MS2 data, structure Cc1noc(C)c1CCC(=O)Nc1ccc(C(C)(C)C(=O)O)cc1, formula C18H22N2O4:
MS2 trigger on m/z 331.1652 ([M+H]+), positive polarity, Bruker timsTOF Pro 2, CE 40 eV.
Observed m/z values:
<mz_array>289.153 285.161 248.129 243.149 216.102 180.102 170.097 152.071 135.081 134.097 132.081 124.077 117.070 110.060 106.065 94.065 86.060 83.049 82.065 68.049</mz_array>
<intensity_array>3 22 3 7 28 3 18 14 3 100 4 4 7 86 10 4 6 5 5 10</intensity_array>
<assignment>"C16H21N2O3+" "C17H21N2O2+" "" "C15H19N2O+" "C13H14NO2+" "C10H14NO2+" "C12H12N+" "C8H10NO2+" "C9H11O+" "C9H12N+" "C9H10N+" "C7H10NO+" "C9H9+" "C6H8NO+" "C7H8N+" "C6H8N+" "" "" "C5H8N+" "C4H6N+"</assignment>
